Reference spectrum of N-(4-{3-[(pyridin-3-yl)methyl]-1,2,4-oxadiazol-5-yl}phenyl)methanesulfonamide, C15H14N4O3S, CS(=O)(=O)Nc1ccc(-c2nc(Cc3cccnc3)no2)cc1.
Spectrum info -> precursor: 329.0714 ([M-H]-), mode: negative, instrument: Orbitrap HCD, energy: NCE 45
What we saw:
76.9703|371; 132.0332|899; 133.0410|432; 158.0363|644; 159.0441|713
194.0158|999; 207.0805|335; 208.0884|313
